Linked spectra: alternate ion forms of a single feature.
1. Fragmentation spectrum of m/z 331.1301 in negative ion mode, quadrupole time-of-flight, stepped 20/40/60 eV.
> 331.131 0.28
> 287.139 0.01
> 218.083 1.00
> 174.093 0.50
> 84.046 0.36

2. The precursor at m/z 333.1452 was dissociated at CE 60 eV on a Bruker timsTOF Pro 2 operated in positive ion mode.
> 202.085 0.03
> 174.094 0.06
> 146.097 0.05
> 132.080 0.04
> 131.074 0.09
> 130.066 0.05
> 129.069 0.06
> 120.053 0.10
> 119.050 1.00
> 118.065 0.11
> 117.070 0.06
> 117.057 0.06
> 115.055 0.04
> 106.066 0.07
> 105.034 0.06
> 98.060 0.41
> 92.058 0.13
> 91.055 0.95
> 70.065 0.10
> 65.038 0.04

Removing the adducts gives 332.1374 from 331.1301 as [M-H]-, 332.1379 from 333.1452 as [M+H]+.
Formula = C17H20N2O5
Fragments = from the [M+H]+ precursor, 119.050 C8H7O+; 118.065 C8H8N+; 98.060 C5H8NO+; 91.055 C7H7+; 70.065 C4H8N+
Smiles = O=C(O)C1COCCN1C(=O)c1cccc(CN2CCCC2=O)c1
